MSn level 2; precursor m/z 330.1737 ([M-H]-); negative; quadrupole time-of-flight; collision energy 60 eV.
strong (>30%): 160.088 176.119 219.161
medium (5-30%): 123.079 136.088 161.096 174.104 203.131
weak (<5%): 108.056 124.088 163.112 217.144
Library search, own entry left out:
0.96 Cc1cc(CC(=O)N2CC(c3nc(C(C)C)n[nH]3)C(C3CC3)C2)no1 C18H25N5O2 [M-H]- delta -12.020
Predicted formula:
C17H22FN5O
Annotated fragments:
219.161 C12H19N4-; 176.119 C10H14N3-; 174.104 C10H12N3-; 160.088 C9H10N3-; 136.088 C7H10N3-
Tentative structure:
CC(C)c1n[nH]c(C2CN(C(=O)c3cc(F)c[nH]3)CC2C2CC2)n1
Identify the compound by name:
5-[(3R,4R)-4-cyclopropyl-1-(4-fluoro-1H-pyrrole-2-carbonyl)pyrrolidin-3-yl]-3-(propan-2-yl)-1H-1,2,4-triazole
